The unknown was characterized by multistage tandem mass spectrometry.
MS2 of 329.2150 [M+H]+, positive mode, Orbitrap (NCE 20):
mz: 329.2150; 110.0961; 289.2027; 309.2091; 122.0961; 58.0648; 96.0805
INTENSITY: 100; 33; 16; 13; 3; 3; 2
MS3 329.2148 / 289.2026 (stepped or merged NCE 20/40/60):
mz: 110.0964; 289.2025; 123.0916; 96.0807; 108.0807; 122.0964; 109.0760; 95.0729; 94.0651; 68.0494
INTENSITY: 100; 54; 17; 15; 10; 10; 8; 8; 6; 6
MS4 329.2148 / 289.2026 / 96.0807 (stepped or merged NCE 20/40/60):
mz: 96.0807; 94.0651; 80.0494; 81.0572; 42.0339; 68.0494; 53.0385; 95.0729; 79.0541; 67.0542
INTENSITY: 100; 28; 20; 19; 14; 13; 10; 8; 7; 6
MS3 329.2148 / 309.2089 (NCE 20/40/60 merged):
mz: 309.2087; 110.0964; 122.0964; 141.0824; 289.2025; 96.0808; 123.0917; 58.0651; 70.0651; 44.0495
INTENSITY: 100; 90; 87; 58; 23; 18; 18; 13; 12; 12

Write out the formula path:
C16H27F2N4O+, minus F2H2 gives C16H25N4O+, minus C10H15N3O gives C6H10N+
C16H27F2N4O+, minus FH gives C16H26FN4O+
Formula: C16H26F2N4O
Smiles: Cc1nn(C(F)F)c(C)c1CC(=O)NCCC1CCN(C)CC1
